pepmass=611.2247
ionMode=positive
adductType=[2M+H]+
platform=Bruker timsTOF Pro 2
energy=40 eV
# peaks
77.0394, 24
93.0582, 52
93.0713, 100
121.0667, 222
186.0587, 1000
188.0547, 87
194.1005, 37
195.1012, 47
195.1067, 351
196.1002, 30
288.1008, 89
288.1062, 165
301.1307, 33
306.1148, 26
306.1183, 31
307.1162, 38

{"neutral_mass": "305.1086", "precursor_ion": "C32H39N2O6S2+", "fragments": "288.1062 C16H18NO2S+; 186.0587 C8H12NO2S+; 93.0713 C7H9+; 93.0582 C6H7N+", "diagnostic_ions": "77.0394 = phenyl", "formula": "C16H19NO3S", "rdbe": "8", "groups": "sulfone; alcohol; aniline nitrogen; benzene ring", "smiles": "c1ccc(CO)c(CNc2ccc(S(=O)(=O)CC)cc2)c1", "name": "[2-({[4-(ethanesulfonyl)phenyl]amino}methyl)phenyl]methanol"}
